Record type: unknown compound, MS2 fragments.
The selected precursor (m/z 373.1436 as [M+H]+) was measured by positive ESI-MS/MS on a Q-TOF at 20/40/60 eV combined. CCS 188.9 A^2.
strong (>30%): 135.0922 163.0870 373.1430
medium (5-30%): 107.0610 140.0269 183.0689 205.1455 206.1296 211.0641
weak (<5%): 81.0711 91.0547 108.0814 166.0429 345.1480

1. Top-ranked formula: C19H21ClN4O2
2. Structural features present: amide; lactam; benzene ring; piperazine; pyrazole; aryl chloride
3. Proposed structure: O=C1NCCN(C(=O)Cc2n[nH]c3c2CCCC3)C1c1ccccc1Cl
